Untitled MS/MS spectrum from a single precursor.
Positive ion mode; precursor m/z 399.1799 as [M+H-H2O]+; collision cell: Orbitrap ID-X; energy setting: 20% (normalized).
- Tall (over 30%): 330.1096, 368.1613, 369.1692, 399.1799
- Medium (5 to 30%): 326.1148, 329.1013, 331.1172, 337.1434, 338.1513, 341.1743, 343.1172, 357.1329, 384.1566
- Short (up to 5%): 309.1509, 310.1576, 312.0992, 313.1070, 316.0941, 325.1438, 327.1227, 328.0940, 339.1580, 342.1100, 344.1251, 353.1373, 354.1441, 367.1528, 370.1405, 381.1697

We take [M+H-H2O]+, so the intact neutral weighs 399.1799 + 17.0033 = 416.1832 Da.
My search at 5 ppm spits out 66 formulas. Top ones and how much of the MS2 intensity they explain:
C21H30F2O4S -0.2 ppm, 99%
C11H29ClN10O3S -0.3 ppm, 96%
C23H28O7 -0.8 ppm, 97%
C15H32N2O9S +0.8 ppm, 91%
Rather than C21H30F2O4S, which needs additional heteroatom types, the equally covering C23H28O7 is selected (-0.8 ppm, RDBE 10).
Fragment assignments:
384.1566 C22H24O6+, loss of a methyl radical (CH3)
369.1692 C22H25O5+, loss of formaldehyde (CH2O)
368.1613 C22H24O5+, loss of CH3O
357.1329 C20H21O6+, loss of C3H6
343.1172 C19H19O6+, loss of C4H8
341.1743 C21H25O4+, loss of C2H2O2
337.1434 C21H21O4+, loss of C2H6O2
331.1172 C18H19O6+, loss of C5H8
330.1096 C18H18O6+, loss of C5H9
Substructures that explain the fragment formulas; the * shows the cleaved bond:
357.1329 *c1cc(OC)c(OC)c(OC)c1-c1c(CC(*)C)cc2c(c1OC)OCO2
331.1172 *Cc1cc2c(c(OC)c1-c1c(*)cc(OC)c(OC)c1OC)OCO2
330.1096 *Cc1cc2c(c(OC)c1-c1c(*)cc(OC)c(OC)c1OC)OCO2
Conclusion: Gomisin O, C23H28O7, COc1cc2c(c(OC)c1OC)-c1c(cc3c(c1OC)OCO3)CC(C)C(C)C2O.
Biosynthetic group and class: Shikimates and Phenylpropanoids / Lignans / Dibenzocyclooctadienes lignans
